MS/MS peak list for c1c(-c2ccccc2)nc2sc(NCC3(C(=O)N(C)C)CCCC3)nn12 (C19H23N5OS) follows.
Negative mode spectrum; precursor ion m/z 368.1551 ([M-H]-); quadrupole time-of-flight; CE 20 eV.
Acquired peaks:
mzs <- c(98.071, 140.108, 174.025, 175.033, 194.130, 368.155)
intensities <- c(2, 15, 14, 19, 96, 100)
Ion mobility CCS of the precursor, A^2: 196.8
